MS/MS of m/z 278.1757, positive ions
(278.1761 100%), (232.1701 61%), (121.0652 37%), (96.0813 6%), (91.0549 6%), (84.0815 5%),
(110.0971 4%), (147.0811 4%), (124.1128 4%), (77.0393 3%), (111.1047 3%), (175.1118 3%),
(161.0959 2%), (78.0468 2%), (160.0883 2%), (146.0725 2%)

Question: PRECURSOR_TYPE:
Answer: [M+H]+
Question: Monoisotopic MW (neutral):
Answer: 277.1678
Question: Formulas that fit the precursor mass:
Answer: C9H23N7OS (-0.2 ppm), C16H23NO3 (+2.3 ppm), C10H24N5O2P (+6.0 ppm); 9 CHNOPSFCl formulas within 10 ppm
Question: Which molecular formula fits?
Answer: C16H23NO3
Question: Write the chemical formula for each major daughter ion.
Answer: 232.1701 C15H22NO+; 121.0652 C8H9O+; 96.0813 C6H10N+; 91.0549 C7H7+; 84.0815 C5H10N+
Question: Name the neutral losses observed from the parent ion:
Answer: CH2O2 (formic acid (or H2O + CO)) to 232.1701
Question: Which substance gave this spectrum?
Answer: 2-{4-[(4-methoxyphenyl)methyl]piperidin-1-yl}propanoic acid
Question: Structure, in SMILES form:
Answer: COc1ccc(CC2CCN(C(C)C(=O)O)CC2)cc1
Question: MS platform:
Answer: Bruker timsTOF Pro 2
Question: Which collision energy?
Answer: stepped 20/40/60 eV
Question: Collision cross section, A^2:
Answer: 172.5
